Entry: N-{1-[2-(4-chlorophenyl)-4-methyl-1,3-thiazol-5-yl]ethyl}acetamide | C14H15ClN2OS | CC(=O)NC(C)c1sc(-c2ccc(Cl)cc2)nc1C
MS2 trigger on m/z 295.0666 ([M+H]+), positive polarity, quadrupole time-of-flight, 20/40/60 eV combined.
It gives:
	73.011=8
	138.011=15
	154.972=13
	210.014=51 "C10H9ClNS+"
	236.030=35 "C12H11ClNS+"
	295.067=100 "C14H16ClN2OS+"
CCS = 169.0
